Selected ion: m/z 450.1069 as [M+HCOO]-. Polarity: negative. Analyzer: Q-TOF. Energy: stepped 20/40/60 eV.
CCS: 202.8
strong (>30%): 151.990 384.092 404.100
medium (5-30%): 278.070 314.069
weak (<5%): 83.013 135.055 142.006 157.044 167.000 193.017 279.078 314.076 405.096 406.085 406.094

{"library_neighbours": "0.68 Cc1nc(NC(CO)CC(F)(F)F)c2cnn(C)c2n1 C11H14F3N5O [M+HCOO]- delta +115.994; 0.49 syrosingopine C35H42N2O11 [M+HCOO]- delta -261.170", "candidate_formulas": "C16H23NO9S (-1.6 ppm), C20H24ClN3S2 (-3.3 ppm), C17H19ClF3N3O3 (+4.9 ppm), C15H21ClF5N3S (+5.5 ppm); 174 CHNOPSFCl formulas within 10 ppm", "formula": "C17H19ClF3N3O3", "smiles": "O=C(NC(CO)CC(F)(F)F)C1CCN(c2noc3ccc(Cl)cc23)CC1"}
